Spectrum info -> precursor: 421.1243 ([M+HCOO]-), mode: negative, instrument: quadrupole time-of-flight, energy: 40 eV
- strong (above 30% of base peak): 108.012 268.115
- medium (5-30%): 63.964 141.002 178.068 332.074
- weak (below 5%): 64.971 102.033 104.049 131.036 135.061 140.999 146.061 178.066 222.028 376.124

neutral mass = 376.1257
precursor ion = C20H22FN2O5S-
formula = C19H21FN2O3S
name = (1R,2R)-N-{[2-(dimethylsulfamoyl)phenyl]methyl}-2-(4-fluorophenyl)cyclopropane-1-carboxamide
smiles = CN(C)S(=O)(=O)c1ccccc1CNC(=O)C1CC1c1ccc(F)cc1
